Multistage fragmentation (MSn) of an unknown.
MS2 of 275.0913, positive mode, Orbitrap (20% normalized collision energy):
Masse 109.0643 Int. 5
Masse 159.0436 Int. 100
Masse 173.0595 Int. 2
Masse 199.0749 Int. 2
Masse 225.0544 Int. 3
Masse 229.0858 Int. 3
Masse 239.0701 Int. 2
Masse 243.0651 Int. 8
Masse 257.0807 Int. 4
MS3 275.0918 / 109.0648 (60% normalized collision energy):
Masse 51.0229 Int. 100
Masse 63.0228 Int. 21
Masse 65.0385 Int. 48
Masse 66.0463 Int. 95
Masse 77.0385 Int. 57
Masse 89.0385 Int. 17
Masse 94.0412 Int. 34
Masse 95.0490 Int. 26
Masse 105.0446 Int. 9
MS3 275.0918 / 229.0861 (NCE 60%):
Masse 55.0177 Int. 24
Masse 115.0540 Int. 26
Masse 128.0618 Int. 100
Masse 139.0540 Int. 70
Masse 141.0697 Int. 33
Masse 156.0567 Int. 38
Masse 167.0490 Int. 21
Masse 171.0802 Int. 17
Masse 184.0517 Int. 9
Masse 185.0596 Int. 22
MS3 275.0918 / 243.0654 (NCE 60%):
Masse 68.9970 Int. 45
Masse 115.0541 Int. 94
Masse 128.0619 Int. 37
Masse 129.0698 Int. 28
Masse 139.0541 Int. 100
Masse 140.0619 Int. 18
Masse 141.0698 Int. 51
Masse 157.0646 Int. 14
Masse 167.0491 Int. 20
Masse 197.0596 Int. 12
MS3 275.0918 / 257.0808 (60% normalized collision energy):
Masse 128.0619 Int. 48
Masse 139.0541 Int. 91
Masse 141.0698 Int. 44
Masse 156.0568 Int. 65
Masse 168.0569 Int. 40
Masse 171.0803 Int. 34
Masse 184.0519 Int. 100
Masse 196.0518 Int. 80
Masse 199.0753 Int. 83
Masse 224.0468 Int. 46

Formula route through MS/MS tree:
C15H15O5+, minus C8H6O4 gives C7H9O+
C15H15O5+, minus CH2O2 gives C14H13O3+
C15H15O5+, minus CH4O gives C14H11O4+
C15H15O5+, minus H2O gives C15H13O4+
Give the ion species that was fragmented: [M+H]+
So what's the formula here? C15H14O5
State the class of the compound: Kavalactones
Propose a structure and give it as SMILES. COC1=CC(=O)OC(C=Cc2ccc3c(c2)OCO3)C1
So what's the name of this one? Methysticin
